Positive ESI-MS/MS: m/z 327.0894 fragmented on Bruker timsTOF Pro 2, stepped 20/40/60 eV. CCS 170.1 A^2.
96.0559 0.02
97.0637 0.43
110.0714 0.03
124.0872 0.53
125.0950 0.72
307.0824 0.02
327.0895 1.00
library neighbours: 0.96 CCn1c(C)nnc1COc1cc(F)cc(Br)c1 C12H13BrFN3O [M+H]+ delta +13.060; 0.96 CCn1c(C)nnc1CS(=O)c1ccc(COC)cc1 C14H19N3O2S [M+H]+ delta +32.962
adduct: [M+H]+
candidate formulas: C14H13F3N4S (+2.5 ppm), C16H14ClF3N2 (+7.2 ppm), C11H19F5OS2 (+7.3 ppm), C10H20Cl2N6S (-8.0 ppm); 80 CHNOPSFCl formulas within 10 ppm
formula: C14H13F3N4S
fragments: 125.0950 C6H11N3+, 124.0872 C6H10N3+, 97.0637 C4H7N3+
rdbe: 9
smiles: CCn1c(C)nnc1CSc1ccc(C#N)c(C(F)(F)F)c1
